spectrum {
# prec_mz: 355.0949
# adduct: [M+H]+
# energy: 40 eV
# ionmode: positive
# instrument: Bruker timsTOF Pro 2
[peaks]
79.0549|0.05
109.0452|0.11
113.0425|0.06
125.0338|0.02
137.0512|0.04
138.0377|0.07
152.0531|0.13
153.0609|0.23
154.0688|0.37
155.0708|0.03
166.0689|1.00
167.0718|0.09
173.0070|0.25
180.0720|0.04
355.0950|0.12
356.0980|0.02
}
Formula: C16H19FN2O2S2
Groups: sulfonamide; benzene ring; thiazole; aryl fluoride
Smiles: Cc1ccc(F)c(S(=O)(=O)NCCc2nc3c(s2)CCCC3)c1
